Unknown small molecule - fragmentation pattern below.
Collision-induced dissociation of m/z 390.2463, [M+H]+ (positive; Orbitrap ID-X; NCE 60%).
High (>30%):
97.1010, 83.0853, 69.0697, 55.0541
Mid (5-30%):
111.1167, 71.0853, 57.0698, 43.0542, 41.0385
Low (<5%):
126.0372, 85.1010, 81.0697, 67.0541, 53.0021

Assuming [M+H]+, what neutral mass results? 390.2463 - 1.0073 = 389.2390 Da.
Mass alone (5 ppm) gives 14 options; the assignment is C23H35NO2S, error +0.4 ppm, RDBE 7.
Sub-formulas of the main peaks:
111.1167 C8H15+, loss of C15H21NO2S
97.1010 C7H13+, loss of C16H23NO2S
83.0853 C6H11+, loss of C17H25NO2S
71.0853 C5H11+, loss of C18H25NO2S
69.0697 C5H9+, loss of C18H27NO2S
57.0698 C4H9+, loss of C19H27NO2S; butyl cation
55.0541 C4H7+, loss of C19H29NO2S
Possible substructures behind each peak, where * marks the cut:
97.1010 *CC1(*)CCCCC1
83.0853 *CC(CC)CC
71.0853 *C(CC)CC
69.0697 *C(CC)CC
Superclass/class: Anilides
Verdict: Dalcetrapib, formula C23H35NO2S, SMILES CCC(CC)CC1(C(=O)Nc2ccccc2SC(=O)C(C)C)CCCCC1.
